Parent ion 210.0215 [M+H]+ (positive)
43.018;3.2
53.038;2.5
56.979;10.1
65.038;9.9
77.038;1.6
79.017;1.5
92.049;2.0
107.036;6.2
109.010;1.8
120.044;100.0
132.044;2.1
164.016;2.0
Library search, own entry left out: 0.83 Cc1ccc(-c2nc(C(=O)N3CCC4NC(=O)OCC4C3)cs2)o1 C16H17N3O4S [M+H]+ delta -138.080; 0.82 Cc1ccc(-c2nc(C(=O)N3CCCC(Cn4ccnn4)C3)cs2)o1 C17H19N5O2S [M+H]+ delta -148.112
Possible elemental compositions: C9H7NO3S (-2.1 ppm), C6H5F2NO5 (+3.1 ppm), C7HF2N5O (-3.3 ppm); 4 CHNOPSFCl formulas within 5 ppm
Identify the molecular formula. C9H7NO3S
Peak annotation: 65.038 C5H5+
Suggested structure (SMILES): Cc1ccc(-c2nc(C(=O)O)cs2)o1
Instrument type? Orbitrap ID-X
Which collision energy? 60% (normalized)
